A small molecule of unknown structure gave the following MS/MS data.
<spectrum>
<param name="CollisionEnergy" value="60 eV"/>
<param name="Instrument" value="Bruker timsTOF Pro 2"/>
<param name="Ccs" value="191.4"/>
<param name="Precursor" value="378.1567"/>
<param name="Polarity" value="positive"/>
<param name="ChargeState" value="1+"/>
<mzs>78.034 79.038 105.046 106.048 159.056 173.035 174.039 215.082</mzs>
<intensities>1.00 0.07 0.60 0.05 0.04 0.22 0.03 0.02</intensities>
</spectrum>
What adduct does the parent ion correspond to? [M+H]+. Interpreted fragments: 173.035 C9H5N2O2+, 159.056 C9H7N2O+, 105.046 C6H5N2+. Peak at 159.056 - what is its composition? C9H7N2O+. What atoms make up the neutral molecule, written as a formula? C20H19N5O3. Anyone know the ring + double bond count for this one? 14. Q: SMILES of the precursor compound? N(C(=O)c1cnc2ccccn2c1=O)c1cc(C(N)=O)ccc1N1CCCC1.
